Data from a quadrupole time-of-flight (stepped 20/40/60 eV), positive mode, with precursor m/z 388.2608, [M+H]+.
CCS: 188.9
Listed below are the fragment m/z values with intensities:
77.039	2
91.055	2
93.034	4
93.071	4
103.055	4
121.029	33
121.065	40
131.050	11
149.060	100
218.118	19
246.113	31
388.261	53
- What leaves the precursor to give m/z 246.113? C8H18N2
- Which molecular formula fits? C22H33N3O3
- Rings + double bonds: 8
- What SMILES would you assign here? CCOc1ccccc1C(=O)N1CCCC1C(=O)N1CCC(CN(C)CC)C1
